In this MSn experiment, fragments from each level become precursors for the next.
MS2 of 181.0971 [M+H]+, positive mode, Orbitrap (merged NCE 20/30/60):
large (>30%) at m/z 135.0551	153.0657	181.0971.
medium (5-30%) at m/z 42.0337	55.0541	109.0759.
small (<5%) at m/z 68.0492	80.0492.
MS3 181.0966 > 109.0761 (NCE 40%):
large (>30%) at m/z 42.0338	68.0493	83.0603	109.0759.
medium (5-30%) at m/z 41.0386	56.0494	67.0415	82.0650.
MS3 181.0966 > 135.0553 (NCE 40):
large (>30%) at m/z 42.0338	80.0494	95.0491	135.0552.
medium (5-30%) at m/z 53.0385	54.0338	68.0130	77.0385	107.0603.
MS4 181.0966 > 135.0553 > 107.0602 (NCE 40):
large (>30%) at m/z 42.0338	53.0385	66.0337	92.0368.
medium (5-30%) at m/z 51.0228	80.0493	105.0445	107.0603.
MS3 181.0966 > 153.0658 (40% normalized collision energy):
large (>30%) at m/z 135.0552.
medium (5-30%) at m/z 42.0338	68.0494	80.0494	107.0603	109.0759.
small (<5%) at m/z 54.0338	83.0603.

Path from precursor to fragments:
C9H13N2O2+ -(C3H4O2)-> C6H9N2+
C9H13N2O2+ -(C2H6O)-> C7H7N2O+ -(CO)-> C6H7N2+
C9H13N2O2+ -(C2H4)-> C7H9N2O2+
Molecular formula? C9H12N2O2. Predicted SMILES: Cn1cc(C(=O)O)c(C2CCC2)n1.
